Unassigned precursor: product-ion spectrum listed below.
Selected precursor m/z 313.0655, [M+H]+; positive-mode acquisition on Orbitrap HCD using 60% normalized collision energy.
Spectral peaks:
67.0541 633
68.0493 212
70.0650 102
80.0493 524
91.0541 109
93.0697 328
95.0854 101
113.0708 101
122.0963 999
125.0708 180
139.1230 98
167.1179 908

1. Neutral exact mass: 312.0586
2. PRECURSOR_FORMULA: C12H18BrN4O+
3. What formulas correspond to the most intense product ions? 167.1179 C9H15N2O+; 125.0708 C6H9N2O+; 122.0963 C8H12N+; 93.0697 C7H9+; 91.0541 C7H7+; 80.0493 C5H6N+; 68.0493 C4H6N+; 67.0541 C5H7+
4. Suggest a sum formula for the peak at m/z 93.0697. C7H9+
5. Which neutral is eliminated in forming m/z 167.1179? C3H3BrN2
6. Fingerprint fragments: 70.0650 = pyrrolinium (proline/pyrrolidine immonium)
7. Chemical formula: C12H17BrN4O
8. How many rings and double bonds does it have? 6
9. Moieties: amide; tertiary amine; piperidine; pyrrolidine; pyrazole; aryl bromide
10. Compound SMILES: NC(=O)CN1C2CCC1CC(n1cc(Br)cn1)C2
